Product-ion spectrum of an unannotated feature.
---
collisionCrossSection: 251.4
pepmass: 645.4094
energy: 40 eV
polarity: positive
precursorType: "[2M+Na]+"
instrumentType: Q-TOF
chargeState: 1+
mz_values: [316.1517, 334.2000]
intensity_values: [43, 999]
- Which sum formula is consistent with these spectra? C17H29NO4
- Detected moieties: amide; alcohol; piperidine
- Identified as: 2-(4-hydroxyoxan-4-yl)-1-[3-(oxan-4-yl)piperidin-1-yl]ethan-1-one
- Proposed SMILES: O=C(CC1(O)CCOCC1)N1CCCC(C2CCOCC2)C1
